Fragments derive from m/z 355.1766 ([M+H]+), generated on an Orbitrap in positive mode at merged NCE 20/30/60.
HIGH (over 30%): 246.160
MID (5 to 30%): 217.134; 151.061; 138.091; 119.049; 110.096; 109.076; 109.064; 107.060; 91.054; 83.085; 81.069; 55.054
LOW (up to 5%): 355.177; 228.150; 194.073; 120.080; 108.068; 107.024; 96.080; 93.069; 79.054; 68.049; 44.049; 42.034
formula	C19H22N4O3
smiles	Cc1oncc1C(=O)Nc1ccc(NC(=O)C2CC23CCNCC3)cc1
